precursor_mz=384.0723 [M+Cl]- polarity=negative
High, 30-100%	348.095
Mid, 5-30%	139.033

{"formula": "C15H19N5OS2", "groups": "urea, piperidine, thiazole", "smiles": "N(C(=O)Nc1nc(C2CC2)cs1)C1CCN(c2nccs2)CC1", "instrument": "Orbitrap ID-X", "collision_energy": "15% (normalized)"}
